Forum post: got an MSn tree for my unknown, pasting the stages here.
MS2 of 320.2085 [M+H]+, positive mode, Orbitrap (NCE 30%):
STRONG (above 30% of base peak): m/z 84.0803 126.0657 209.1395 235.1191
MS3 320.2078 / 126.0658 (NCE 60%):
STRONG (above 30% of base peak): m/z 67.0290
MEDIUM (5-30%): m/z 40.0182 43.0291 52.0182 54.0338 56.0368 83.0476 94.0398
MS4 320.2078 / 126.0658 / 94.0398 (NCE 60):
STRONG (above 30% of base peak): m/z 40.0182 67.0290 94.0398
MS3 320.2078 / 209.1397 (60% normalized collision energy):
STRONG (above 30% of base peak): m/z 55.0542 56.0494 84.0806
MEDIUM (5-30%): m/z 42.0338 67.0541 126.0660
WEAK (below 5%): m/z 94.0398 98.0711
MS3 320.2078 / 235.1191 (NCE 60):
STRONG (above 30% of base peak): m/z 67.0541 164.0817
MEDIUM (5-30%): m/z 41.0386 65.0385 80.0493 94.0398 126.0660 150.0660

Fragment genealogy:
C16H26N5O2+, minus C11H18N2O gives C5H8N3O+, minus CH4O gives C4H4N3+
C16H26N5O2+, minus C6H9NO gives C10H17N4O+
C16H26N5O2+, minus C5H11N gives C11H15N4O2+
Empirical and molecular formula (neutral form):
C16H25N5O2
Compound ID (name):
N-CYCLOPENTYL-4-[(3-METHOXYPYRAZIN-2-YL)AMINO]PIPERIDINE-1-CARBOXAMIDE
Structural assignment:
COc1nccnc1NC1CCN(C(=O)NC2CCCC2)CC1
